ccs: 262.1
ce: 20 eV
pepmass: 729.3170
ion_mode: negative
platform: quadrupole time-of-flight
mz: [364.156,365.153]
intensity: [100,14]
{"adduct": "[2M-H]-", "formula": "C22H23NO4", "precursor_ion": "C44H45N2O8-", "fragments": "364.156 C22H22NO4-", "rdbe": "12"}
